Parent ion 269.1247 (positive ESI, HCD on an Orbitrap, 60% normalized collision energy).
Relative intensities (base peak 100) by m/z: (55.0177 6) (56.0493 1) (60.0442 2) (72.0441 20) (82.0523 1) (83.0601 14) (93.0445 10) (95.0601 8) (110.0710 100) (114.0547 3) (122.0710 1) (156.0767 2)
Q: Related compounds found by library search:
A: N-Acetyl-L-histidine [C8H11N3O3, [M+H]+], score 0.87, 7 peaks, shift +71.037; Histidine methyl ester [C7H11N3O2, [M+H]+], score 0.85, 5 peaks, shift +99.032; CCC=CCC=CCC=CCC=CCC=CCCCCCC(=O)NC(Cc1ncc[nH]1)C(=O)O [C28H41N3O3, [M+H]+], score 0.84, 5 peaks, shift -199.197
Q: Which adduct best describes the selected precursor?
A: [M+H]+
Q: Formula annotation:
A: C11H16N4O4
Q: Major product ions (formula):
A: 110.0710 C5H8N3+; 83.0601 C4H7N2+; 72.0441 C3H6NO+
Q: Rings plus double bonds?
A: 6
Q: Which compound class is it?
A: Hybrid peptides
Q: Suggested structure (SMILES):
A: CC(=O)NCCC(=O)NC(Cc1cnc[nH]1)C(=O)O
Q: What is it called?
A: Acetylcarnosine
